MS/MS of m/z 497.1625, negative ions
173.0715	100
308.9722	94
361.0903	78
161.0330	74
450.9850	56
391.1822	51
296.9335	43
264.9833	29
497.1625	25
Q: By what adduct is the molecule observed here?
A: [M+Cl]-
Q: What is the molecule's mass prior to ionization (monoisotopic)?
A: 462.1930
Q: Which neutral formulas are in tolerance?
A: C25H26F4N2O2 (+0.1 ppm), C20H32F2N4O2S2 (-0.8 ppm), C21H34O9S (+1.6 ppm), C19H40Cl2N2O2S2 (+4.9 ppm); 115 CHNOPSFCl formulas within 5 ppm
Q: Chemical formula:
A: C25H26F4N2O2
Q: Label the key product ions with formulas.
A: 391.1822 C24H24FN2O2-
Q: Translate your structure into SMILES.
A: Cc1ccc2c(NCC(O)(CC(C)(C)c3cc(F)cc4c3OCC4)C(F)(F)F)cccc2n1
Q: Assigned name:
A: Mapracorat
Q: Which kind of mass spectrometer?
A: Orbitrap ID-X
Q: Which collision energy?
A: NCE 20
